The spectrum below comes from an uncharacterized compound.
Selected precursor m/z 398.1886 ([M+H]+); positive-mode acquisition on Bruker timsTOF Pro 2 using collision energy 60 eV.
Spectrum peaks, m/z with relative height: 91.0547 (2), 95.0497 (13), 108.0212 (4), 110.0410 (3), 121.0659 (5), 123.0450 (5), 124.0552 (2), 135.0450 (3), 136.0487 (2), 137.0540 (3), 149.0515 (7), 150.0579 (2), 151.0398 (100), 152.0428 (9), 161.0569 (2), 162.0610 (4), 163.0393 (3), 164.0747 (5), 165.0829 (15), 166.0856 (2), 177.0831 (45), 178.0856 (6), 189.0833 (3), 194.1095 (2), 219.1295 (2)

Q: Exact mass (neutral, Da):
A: 397.1802
Q: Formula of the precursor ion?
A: C22H25FN3O3+
Q: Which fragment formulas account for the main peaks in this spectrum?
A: 177.0831 C10H10FN2+, 165.0829 C9H10FN2+, 164.0747 C9H9FN2+, 163.0393 C9H7O3+, 162.0610 C9H7FN2+, 151.0398 C8H7O3+, 149.0515 C8H6FN2+
Q: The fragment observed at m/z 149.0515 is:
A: C8H6FN2+
Q: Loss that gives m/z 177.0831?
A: C12H15NO3
Q: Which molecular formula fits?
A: C22H24FN3O3
Q: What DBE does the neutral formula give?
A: 12
Q: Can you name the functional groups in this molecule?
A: amide, methoxy, benzene ring, imidazole, aryl fluoride
Q: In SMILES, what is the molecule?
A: COc1ccc(C(=O)NCCc2nc3cc(F)ccc3n2C)c(OCC2CC2)c1
